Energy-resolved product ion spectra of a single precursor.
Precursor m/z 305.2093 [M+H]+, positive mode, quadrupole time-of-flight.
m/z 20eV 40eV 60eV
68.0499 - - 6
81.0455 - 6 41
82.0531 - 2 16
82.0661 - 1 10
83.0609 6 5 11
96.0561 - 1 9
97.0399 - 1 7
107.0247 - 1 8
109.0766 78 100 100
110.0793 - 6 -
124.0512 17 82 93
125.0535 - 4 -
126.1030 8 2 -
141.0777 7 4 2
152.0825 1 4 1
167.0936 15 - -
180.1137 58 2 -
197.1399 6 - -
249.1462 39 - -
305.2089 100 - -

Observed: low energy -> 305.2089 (C15H25N6O+) base peak; high energy -> 109.0766 (C6H9N2+) base peak.
fragments: 249.1462 C11H17N6O+, 180.1137 C9H14N3O+, 167.0936 C7H11N4O+, 124.0512 C5H6N3O+, 109.0766 C6H9N2+, 83.0609 C4H7N2+, 82.0531 C4H6N2+, 81.0455 C4H5N2+
formula: C15H24N6O
smiles: CCC(C)n1ncc(NC(=O)NC(C)c2cnn(C)c2)c1C
name: 3-[1-(butan-2-yl)-5-methyl-1H-pyrazol-4-yl]-1-[1-(1-methyl-1H-pyrazol-4-yl)ethyl]urea
